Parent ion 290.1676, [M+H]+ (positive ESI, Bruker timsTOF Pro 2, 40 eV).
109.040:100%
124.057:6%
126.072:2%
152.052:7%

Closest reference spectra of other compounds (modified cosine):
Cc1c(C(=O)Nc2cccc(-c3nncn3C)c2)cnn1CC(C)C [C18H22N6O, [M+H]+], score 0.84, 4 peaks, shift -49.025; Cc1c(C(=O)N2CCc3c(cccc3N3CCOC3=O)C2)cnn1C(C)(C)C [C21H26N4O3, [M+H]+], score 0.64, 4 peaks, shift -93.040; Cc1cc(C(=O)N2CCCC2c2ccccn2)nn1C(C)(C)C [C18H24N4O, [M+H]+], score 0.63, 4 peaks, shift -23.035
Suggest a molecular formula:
C16H20FN3O
Can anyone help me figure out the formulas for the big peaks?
152.052 C8H7FNO+, 124.057 C7H7FN+, 109.040 C5H5N2O+
Connectivity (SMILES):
Cc1cc(C(=O)N(C)c2ccccc2F)nn1C(C)(C)C
